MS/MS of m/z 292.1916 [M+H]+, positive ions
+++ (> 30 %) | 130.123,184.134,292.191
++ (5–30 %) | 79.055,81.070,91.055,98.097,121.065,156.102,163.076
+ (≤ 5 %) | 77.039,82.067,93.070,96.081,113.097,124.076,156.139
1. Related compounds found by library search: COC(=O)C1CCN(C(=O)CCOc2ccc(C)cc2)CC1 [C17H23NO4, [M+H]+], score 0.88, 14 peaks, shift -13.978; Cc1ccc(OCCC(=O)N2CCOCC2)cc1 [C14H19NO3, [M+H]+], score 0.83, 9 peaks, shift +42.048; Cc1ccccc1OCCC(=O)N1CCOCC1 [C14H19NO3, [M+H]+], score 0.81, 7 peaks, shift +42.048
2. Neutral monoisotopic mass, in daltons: 291.1834
3. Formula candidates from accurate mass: C10H25N7OS (+0.7 ppm), C17H25NO3 (+3.0 ppm), C15H27F2NS (+3.8 ppm), C12H26ClN5O (+6.0 ppm), C11H26N5O2P (+6.6 ppm); 10 CHNOPSFCl formulas within 10 ppm
4. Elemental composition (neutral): C17H25NO3
5. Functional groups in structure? amide, methoxy, benzene ring, pyrrolidine
6. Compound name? 1-[3-(methoxymethyl)-3-methylpyrrolidin-1-yl]-3-(3-methylphenoxy)propan-1-one
7. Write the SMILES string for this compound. C1(C)(COC)CCN(C(=O)CCOc2cccc(C)c2)C1
8. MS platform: Bruker timsTOF Pro 2
9. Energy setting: stepped 20/40/60 eV
